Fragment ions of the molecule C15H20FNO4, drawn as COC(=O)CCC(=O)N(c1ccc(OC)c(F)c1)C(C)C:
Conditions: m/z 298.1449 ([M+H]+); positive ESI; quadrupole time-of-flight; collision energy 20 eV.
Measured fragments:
87.0444 (3, C4H7O2+), 115.0393 (49, C5H7O3+), 142.0670 (3, C7H9FNO+), 184.1141 (12, C10H15FNO+), 196.0771 (3, C10H11FNO2+), 224.0723 (97, C11H11FNO3+), 266.1191 (100, C14H17FNO3+), 298.1463 (7, C15H21FNO4+)
CCS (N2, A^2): 168.0
